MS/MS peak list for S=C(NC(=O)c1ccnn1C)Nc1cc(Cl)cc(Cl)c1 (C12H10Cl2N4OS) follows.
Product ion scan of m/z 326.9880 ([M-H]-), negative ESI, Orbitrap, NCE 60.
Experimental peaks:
41.9980 999 CNO-
184.9670 105
124.0510 69 C5H6N3O-
81.0453 61 C4H5N2-
57.9751 44 CNS-
54.0344 43
159.9719 39 C6H4Cl2N-
148.9905 30
